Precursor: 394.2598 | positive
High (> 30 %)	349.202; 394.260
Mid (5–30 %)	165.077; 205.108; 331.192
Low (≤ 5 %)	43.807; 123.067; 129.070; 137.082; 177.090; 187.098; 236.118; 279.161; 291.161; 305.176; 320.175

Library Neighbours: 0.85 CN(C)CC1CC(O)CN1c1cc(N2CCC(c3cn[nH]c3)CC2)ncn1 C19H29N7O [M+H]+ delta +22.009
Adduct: [M+H]+
Candidate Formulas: C19H36FNO6 (-0.4 ppm), C15H32F5N5O (-0.5 ppm), C15H35N7O3S (+0.8 ppm), C23H31N5O (-0.9 ppm), C15H33ClFN9 (-1.6 ppm); 12 CHNOPSFCl formulas within 5 ppm
Formula: C23H31N5O
Fragments: 349.202 C21H25N4O+, 331.192 C21H23N4+, 291.161 C18H19N4+, 205.108 C10H13N4O+, 165.077 C7H9N4O+
Smiles: CN(C)CC1CC(O)CN1c1cc(N2CCC(=Cc3ccccc3)CC2)ncn1
Instrument: Orbitrap ID-X
Collision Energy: NCE 20/45/60 merged
